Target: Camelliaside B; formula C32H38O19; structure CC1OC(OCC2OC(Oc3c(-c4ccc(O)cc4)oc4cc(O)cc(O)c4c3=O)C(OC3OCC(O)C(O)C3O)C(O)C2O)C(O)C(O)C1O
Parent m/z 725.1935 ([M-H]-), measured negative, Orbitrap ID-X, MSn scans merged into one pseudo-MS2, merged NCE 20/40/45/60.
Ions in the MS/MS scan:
+++ (30-100%): 227.0350 / 255.0298 [C14H7O5-] / 284.0323 [C15H8O6-] | ++ (5-30%): 107.0140 [C6H3O2-] / 129.0347 / 132.0218 [C8H4O2-] / 182.0373 / 183.0451 / 185.0244 / 199.0400 / 211.0400 / 213.0193 / 285.0403 [C15H9O6-] | + (0-5%): 65.0032 [C4HO-] / 155.0502 / 157.0295 / 169.0295 / 187.0400 / 210.0321 / 226.0271
